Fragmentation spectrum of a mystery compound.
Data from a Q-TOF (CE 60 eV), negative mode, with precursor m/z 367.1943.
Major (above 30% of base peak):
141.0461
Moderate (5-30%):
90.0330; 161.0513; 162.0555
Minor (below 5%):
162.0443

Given [M-H]-, one obtains M = 367.1943 + 1.0073 = 368.2016 Da.
Of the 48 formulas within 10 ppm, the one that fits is C21H25FN4O (+0.9 ppm, RDBE 11).
Formulas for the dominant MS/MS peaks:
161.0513 C9H6FN2-, loss of C12H18N2O
141.0461 C9H5N2-, loss of C12H19FN2O
90.0330 C6H4N-, loss of C15H20FN3O
Fragment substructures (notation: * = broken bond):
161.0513 *c1ccc(-n2ccnc2)c(F)c1
141.0461 *c1ccc(-n2ccnc2)c(*)c1
Match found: C21H25FN4O / O=C(NCc1ccc(-n2ccnc2)c(F)c1)N1CCCC2(CC=CCC2)C1
